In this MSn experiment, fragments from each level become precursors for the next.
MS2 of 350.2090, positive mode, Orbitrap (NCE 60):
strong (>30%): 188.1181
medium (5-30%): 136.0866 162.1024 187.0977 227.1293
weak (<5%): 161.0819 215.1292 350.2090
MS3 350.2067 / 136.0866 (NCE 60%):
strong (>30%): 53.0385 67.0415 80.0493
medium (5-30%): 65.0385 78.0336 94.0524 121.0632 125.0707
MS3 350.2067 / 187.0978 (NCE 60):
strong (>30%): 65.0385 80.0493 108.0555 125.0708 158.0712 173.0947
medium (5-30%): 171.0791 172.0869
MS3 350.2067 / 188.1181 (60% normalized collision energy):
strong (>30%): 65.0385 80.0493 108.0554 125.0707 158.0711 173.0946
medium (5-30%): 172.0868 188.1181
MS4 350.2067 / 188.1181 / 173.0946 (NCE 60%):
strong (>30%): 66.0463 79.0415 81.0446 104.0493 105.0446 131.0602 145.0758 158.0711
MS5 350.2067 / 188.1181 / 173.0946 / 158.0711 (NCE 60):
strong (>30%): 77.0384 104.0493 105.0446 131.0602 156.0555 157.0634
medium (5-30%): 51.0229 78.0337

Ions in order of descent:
C19H24N7+, minus C12H14N4 gives C7H10N3+
C19H24N7+, minus C9H13N3 gives C10H11N4+
C19H24N7+, minus C8H10N4 gives C11H14N3+, minus CH3 gives C10H11N3+, minus CH3 gives C9H8N3+
What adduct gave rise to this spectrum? [M+H]+. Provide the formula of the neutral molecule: C19H23N7. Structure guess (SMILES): CCc1cnc(N2CCC(c3nnc4ccc(C5CC5)nn34)CC2)nc1.
